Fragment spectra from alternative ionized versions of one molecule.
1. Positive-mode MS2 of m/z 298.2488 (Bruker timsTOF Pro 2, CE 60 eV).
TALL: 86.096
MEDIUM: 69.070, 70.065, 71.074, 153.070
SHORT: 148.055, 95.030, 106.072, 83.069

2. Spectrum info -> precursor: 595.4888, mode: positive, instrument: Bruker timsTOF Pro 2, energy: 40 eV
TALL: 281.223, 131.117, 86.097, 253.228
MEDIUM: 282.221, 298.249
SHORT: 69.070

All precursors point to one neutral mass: 297.2415 from 298.2488 as [M+H]+, 297.2408 from 595.4888 as [2M+H]+.
Q: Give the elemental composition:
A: C16H31N3O2
Q: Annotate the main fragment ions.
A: from the [2M+H]+ precursor, 298.249 C16H32N3O2+; 281.223 C16H29N2O2+; 253.228 C15H29N2O+; 131.117 C6H15N2O+; 86.097 C5H12N+
Q: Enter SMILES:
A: CC(C)(C)C(NC(=O)NCC1CCCCCCC1)C(N)=O
